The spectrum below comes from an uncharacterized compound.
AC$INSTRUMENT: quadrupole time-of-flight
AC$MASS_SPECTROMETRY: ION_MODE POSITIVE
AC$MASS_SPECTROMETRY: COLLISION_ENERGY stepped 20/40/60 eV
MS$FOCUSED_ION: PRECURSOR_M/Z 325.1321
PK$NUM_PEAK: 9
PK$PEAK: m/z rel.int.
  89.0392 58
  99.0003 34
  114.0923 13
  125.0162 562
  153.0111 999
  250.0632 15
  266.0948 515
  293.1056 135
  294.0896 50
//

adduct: [M+H]+
neutral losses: CH5N (methylamine) to 294.0896; CH4O (methanol) to 293.1056
diagnostic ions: 125.0162 = chlorobenzyl
formula: C16H21ClN2O3
smiles: CNC(=O)C1(COC)CCCN1C(=O)c1cccc(Cl)c1C
